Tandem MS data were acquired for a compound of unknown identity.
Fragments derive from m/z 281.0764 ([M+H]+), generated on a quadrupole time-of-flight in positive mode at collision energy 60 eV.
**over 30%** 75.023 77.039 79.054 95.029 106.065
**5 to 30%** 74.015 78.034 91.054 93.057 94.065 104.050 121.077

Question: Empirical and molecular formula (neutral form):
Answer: C13H13FN2O2S
Question: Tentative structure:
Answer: c1(C)cccnc1CNS(=O)(=O)c1ccc(F)cc1
